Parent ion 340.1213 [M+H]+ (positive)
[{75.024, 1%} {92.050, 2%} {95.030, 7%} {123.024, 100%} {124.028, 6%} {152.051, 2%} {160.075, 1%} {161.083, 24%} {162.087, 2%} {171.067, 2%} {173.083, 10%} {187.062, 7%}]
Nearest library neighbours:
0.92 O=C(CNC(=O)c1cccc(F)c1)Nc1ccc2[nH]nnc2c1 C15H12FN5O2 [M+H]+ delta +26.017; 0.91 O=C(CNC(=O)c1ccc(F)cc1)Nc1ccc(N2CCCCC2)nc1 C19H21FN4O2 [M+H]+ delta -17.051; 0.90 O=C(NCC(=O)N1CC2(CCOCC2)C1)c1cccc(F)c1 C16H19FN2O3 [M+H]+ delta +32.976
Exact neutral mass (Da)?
339.1132
Candidate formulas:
C14H15F2N5O3 (-0.8 ppm), C17H14FN5O2 (+2.6 ppm), C12H14F5N5O (+6.4 ppm); 66 CHNOPSFCl formulas within 10 ppm
Which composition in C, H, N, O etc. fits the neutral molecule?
C17H14FN5O2
Which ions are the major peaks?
123.024 C7H4FO+, 95.030 C6H4F+
Compute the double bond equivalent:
13
Propose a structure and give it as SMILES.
O=C(CNC(=O)c1ccccc1F)Nc1cccc(-n2cnnc2)c1
Compound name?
2-[(2-fluorophenyl)formamido]-N-[3-(4H-1,2,4-triazol-4-yl)phenyl]acetamide
MS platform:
Bruker timsTOF Pro 2
Collision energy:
40 eV
Collision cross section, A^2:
190.1
